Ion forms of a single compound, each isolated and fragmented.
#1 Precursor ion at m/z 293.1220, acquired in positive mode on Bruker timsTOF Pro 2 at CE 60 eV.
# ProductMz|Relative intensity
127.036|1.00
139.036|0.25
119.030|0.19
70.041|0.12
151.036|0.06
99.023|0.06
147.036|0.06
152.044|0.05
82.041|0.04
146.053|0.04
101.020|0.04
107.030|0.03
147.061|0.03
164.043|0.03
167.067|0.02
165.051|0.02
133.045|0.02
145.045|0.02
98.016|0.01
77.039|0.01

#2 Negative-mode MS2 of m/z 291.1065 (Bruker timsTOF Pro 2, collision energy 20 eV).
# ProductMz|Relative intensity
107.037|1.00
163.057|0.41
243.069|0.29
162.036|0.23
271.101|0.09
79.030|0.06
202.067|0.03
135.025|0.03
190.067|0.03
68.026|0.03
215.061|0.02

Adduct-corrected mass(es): 292.1147 from 293.1220 as [M+H]+, 292.1138 from 291.1065 as [M-H]-.
Formula: C14H14F2N4O
Can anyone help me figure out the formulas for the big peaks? from the [M-H]- precursor, 271.101 C14H12FN4O-; 243.069 C12H8FN4O-; 202.067 C12H9FNO-; 162.036 C9H5FNO-; 107.037 C4H3N4-
Give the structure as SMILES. O=C(Cn1ccnn1)NC1(c2ccc(F)cc2F)CCC1
